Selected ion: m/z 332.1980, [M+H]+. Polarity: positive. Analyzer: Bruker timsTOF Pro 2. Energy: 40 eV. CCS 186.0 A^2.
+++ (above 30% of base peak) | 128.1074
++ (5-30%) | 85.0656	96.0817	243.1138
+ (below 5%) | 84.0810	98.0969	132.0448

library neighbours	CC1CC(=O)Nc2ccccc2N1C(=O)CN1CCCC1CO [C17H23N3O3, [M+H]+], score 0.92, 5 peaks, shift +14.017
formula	C18H25N3O3
precursor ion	C18H26N3O3+
fragments	128.1074 C7H14NO+; 96.0817 C6H10N+; 85.0656 C5H9O+
smiles	COC1CCN(CC(=O)Nc2ccccc2C(=O)NC2CC2)CC1
